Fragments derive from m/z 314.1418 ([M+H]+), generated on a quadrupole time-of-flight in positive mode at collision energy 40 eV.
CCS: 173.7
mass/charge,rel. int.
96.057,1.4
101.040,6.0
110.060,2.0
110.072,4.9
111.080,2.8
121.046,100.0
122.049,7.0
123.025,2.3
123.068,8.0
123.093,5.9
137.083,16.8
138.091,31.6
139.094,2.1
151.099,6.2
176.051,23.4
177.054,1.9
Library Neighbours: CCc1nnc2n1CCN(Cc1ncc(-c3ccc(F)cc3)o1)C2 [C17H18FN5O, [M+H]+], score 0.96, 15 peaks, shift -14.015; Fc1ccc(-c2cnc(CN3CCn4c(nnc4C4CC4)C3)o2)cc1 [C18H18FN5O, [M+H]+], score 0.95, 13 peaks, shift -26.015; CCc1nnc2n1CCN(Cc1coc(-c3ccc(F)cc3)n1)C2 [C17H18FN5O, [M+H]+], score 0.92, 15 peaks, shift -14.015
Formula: C16H16FN5O
Fragments: 176.051 C10H7FNO+
Groups: tertiary amine; benzene ring; aryl fluoride
Name: 5-(4-fluorophenyl)-2-({3-methyl-5H,6H,7H,8H-[1,2,4]triazolo[4,3-a]pyrazin-7-yl}methyl)-1,3-oxazole
Smiles: o1c(-c2ccc(F)cc2)cnc1CN1CCn2c(C)nnc2C1
